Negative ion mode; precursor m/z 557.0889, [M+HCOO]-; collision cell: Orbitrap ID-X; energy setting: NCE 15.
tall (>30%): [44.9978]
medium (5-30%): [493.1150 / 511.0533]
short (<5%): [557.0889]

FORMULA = C22H20ClF3N4O3S
SMILES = Cc1ccnn1-c1ccc(C(=O)N2CCN(S(=O)(=O)c3ccc(Cl)c(C(F)(F)F)c3)CC2)cc1
NAME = Smurf1-IN-A01
